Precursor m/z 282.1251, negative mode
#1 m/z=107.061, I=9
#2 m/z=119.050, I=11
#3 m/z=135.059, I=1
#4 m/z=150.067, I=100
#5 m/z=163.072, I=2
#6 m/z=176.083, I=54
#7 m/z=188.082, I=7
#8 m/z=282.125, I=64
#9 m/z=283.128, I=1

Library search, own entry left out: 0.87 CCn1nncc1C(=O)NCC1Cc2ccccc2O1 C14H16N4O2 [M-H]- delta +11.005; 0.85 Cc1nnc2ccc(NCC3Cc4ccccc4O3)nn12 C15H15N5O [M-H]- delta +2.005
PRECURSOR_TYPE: [M-H]-
Computed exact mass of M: 283.1321
Formula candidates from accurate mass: C16H17N3O2 (+1.1 ppm), C10H23Cl2N5 (-2.4 ppm), C11H17F4N3O (+5.7 ppm); 22 CHNOPSFCl formulas within 10 ppm
Assigned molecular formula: C16H17N3O2
Which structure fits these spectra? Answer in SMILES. O=C(NCC1Cc2ccccc2O1)c1cc(C2CC2)[nH]n1
Which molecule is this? 5-cyclopropyl-N-[(2,3-dihydro-1-benzofuran-2-yl)methyl]-1H-pyrazole-3-carboxamide
MS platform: Bruker timsTOF Pro 2
Collision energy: stepped 20/40/60 eV
CCS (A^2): 185.6
